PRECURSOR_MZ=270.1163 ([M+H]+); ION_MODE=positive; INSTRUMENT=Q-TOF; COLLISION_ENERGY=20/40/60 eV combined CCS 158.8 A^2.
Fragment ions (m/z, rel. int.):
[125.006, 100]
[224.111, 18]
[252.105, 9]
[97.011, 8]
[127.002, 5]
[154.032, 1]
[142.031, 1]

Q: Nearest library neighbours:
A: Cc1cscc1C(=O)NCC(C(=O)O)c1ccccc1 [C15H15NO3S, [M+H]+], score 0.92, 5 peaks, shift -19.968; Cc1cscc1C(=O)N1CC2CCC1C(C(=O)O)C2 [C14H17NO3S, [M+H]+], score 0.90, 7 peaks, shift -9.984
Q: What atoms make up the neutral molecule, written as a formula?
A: C13H19NO3S
Q: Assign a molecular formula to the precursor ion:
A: C13H20NO3S+
Q: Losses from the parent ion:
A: H2O (water) to 252.105, CH2O2 (formic acid (or H2O + CO)) to 224.111
Q: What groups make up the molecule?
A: carboxylic acid, amide, thiophene
Q: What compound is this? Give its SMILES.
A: CCC(CC)(CNC(=O)c1sccc1C)C(=O)O
